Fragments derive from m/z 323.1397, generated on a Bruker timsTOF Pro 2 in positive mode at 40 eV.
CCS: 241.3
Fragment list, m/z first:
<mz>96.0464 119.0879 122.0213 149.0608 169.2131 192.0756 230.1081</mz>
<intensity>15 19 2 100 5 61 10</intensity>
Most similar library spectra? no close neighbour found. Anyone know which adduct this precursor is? [M+H]+. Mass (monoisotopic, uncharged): 322.1329. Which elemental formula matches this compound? C16H19FN2O4. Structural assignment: NC(=O)C1CC(F)CN1C(=O)CCc1ccc2c(c1)OCCO2.
